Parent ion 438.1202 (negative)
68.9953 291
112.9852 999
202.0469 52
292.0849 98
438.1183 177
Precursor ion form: [M-H]-
Monoisotopic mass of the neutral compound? 439.1274
Chemical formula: C21H21ClF3N3O2
What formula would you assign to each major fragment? 292.0849 C14H15ClN3O2-; 68.9953 CF3-
Functional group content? amide; tertiary amine; benzene ring; pyrrolidine; trifluoromethyl; aryl chloride
Compound: CCR2 antagonist 4
Annotated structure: C(=O)(NCC(=O)NC1CCN(Cc2ccc(Cl)cc2)C1)c1cccc(C(F)(F)F)c1
MS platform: Orbitrap ID-X
Energy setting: NCE 30
